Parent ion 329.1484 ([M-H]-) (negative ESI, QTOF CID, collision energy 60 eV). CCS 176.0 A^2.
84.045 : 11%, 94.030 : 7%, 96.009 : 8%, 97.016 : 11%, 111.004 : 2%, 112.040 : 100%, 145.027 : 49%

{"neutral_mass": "330.1555", "formula": "C16H21F3N2O2", "groups": "amide; benzene ring; trifluoromethyl", "smiles": "CC(CC(N)=O)C(=O)NC(c1cccc(C(F)(F)F)c1)C(C)C"}
